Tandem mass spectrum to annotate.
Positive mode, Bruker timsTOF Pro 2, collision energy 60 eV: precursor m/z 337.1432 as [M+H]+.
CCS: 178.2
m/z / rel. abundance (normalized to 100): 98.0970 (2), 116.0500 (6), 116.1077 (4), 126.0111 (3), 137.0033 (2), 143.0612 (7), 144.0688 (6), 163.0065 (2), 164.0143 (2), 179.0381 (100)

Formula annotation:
C16H21ClN4O2
Substructure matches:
alcohol; urea; benzene ring; piperidine; imidazole; aryl chloride
Top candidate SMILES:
Cn1c(CNC(=O)N2CCCC(CO)C2)nc2cccc(Cl)c21
